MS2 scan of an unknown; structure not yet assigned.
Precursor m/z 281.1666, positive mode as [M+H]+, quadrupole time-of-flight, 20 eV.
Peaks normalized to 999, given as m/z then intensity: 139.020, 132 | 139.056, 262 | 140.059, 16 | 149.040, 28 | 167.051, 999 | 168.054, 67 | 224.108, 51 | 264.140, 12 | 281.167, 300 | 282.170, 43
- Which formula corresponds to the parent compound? C15H21FN2O2
- Structure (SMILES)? CCOc1c(F)cccc1C(=O)N1CC(C)NC(C)C1
- Which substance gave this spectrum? 1-(2-ethoxy-3-fluorobenzoyl)-3,5-dimethylpiperazine
